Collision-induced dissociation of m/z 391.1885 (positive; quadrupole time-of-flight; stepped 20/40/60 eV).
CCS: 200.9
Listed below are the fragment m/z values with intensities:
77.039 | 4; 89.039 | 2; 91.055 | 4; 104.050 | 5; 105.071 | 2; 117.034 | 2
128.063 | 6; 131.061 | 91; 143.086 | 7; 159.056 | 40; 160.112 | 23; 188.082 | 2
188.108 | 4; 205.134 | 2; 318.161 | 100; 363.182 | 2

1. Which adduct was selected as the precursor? [M+H]+
2. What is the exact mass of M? 390.1804
3. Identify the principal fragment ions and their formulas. 160.112 C11H14N+; 143.086 C11H11+; 131.061 C8H7N2+; 128.063 C10H8+; 104.050 C7H6N+
4. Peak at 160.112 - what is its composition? C11H14N+
5. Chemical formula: C21H22N6O2
6. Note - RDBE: 14
7. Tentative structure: NC(=O)C1(c2ccccc2)CCN(C(=O)Cc2ccc(-n3cnnn3)cc2)CC1
8. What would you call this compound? 4-phenyl-1-{2-[4-(1H-1,2,3,4-tetrazol-1-yl)phenyl]acetyl}piperidine-4-carboxamide
